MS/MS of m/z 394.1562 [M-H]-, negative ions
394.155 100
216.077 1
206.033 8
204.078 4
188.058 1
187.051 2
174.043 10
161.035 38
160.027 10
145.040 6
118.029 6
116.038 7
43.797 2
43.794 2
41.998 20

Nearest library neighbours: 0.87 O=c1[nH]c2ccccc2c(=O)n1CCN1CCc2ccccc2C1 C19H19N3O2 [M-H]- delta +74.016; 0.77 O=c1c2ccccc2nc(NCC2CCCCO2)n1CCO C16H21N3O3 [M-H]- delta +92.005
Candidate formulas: C19H27Cl2N5 (-2.2 ppm), C22H22FN3O3 (-2.6 ppm), C23H26NO3P (-3.9 ppm); 51 CHNOPSFCl formulas within 5 ppm
What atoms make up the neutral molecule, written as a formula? C22H22FN3O3
Looking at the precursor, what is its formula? C22H21FN3O3-
Class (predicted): Organic oxygen compounds > Organooxygen compounds > Carbonyl compounds
Output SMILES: O=C(c1ccc(F)cc1)C1CCN(CCn2c(=O)[nH]c3ccccc3c2=O)CC1
Compound: Ketanserin
Instrument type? Orbitrap ID-X
CE: merged NCE 20/60
